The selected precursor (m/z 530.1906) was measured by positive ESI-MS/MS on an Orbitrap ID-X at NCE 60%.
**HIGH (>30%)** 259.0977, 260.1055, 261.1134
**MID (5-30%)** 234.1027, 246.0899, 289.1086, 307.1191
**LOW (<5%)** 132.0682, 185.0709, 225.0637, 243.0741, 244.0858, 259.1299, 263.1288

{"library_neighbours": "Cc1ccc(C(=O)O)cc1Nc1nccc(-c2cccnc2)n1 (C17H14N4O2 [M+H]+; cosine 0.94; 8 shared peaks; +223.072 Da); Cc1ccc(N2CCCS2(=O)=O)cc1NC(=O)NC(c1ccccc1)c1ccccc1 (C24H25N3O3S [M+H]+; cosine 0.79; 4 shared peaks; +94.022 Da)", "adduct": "[M+H]+", "formula": "C28H22F3N7O", "smiles": "Cc1cn(-c2cc(NC(=O)c3ccc(C)c(Nc4nccc(-c5cccnc5)n4)c3)cc(C(F)(F)F)c2)cn1", "name": "Nilotinib"}
